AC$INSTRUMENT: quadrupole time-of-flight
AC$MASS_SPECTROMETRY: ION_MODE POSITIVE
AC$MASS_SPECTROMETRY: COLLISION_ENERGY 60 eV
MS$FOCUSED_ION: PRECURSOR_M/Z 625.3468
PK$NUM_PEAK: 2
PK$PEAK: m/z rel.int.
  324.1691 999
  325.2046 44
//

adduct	[2M+Na]+
formula	C17H23N3O2
fragments	324.1691 C17H23N3NaO2+
